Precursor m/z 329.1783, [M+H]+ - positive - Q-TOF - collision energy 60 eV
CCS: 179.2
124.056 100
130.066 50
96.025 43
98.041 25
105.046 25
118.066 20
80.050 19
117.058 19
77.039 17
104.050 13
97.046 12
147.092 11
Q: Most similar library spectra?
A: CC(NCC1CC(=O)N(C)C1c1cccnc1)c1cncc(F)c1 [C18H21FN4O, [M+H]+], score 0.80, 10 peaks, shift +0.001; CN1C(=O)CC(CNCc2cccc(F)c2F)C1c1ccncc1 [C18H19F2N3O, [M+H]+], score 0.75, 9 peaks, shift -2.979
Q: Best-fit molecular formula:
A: C18H21FN4O
Q: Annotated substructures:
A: lactam; secondary amine; pyridine; aryl fluoride
Q: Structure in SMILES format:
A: C(NC(C)c1cncc(F)c1)C1CC(=O)N(C)C1c1ccncc1
Q: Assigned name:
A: (4S,5R)-4-({[1-(5-fluoropyridin-3-yl)ethyl]amino}methyl)-1-methyl-5-(pyridin-4-yl)pyrrolidin-2-one
